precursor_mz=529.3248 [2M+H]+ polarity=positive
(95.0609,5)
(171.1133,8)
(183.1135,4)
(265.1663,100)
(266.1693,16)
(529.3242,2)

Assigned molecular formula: C13H20N4O2. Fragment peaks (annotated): 265.1663 C13H21N4O2+, 183.1135 C9H15N2O2+, 171.1133 C8H15N2O2+, 95.0609 C5H7N2+. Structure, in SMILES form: c1(CNC(=O)C2(C)CCN(C(C)=O)C2)c[nH]nc1C. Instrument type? Bruker timsTOF Pro 2. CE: 20 eV. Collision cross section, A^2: 221.2.
